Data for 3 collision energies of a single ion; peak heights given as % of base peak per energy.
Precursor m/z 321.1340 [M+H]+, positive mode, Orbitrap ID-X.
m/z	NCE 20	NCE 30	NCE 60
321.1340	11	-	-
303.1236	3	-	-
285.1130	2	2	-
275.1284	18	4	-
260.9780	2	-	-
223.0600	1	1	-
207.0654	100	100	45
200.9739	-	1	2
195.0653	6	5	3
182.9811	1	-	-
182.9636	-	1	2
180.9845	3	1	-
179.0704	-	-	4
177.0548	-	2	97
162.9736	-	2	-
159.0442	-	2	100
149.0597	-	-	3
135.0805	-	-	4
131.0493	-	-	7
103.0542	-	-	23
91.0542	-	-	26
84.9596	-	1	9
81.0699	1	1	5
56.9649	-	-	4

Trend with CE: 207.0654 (C11H11O4+) dominant early, 159.0442 (C10H7O2+) dominant late.
1. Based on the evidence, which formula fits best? C17H20O6
2. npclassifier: Polyketides; Cyclic polyketides; Phthalide derivatives
3. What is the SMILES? COc1c(C)c2c(c(O)c1CC=C(C)CCC(=O)O)C(=O)OC2
4. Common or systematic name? mycophenolic acid
5. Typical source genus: Penicillium
